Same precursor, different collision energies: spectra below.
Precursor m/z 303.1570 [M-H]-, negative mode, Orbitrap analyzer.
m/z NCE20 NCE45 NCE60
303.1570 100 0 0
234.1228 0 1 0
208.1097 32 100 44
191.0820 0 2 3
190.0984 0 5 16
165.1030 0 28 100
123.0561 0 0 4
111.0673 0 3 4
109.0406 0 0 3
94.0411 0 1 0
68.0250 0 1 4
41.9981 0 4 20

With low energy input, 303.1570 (C14H19N6O2-) is the prominent product ion; with high energy input, 165.1030 (C9H13N2O-) is.
Top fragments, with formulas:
208.1097 C10H14N3O2-; 190.0984 C10H12N3O-; 165.1030 C9H13N2O-; 41.9981 CNO-
Which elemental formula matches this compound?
C14H20N6O2
Canonical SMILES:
Cc1nc(C(C)(C)C)[nH]c(=O)c1C(=O)NC(C)c1ncn[nH]1
